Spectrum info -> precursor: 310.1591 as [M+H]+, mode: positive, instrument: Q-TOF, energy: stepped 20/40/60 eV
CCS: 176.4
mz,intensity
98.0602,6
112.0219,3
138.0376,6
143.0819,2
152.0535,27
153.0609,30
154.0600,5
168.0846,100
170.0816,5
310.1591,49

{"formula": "C15H23N3O2S", "groups": "amide; lactam; thiazole", "smiles": "CC(NC(=O)C1CCCC(=O)N1)c1nc(C(C)(C)C)cs1"}
